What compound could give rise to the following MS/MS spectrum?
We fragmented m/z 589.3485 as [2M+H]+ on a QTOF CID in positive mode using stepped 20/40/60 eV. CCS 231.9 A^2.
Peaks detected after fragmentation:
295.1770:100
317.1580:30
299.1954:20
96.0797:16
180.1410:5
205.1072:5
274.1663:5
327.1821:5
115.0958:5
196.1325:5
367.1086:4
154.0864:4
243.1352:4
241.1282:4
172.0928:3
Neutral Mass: 294.1692
Precursor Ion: C28H45N8O6+
Fragments: 295.1770 C14H23N4O3+, 241.1282 C10H17N4O3+, 196.1325 C11H18NO2+, 154.0864 C8H12NO2+, 96.0797 C6H10N+
Formula: C14H22N4O3
Smiles: O=C(COCC1CC1)N1CCCC(O)(Cn2ccnn2)C1
